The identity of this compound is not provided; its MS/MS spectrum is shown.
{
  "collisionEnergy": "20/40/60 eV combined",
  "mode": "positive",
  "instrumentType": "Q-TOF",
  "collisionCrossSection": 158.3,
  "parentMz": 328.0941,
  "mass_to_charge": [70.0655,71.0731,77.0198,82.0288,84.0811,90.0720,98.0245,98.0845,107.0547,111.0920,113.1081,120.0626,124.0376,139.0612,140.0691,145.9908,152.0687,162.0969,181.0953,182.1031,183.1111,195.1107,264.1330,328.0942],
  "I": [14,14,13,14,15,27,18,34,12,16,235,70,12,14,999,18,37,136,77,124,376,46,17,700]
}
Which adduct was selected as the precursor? [M+H]+. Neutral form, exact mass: 327.0864. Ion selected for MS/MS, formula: C11H17F3N3O3S+. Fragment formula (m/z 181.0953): C7H12F3N2+. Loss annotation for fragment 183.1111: C4H3NO3S. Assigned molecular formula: C11H16F3N3O3S. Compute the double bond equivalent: 4. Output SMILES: CC(N1CCN(S(=O)(=O)Cc2ccon2)CC1)C(F)(F)F.
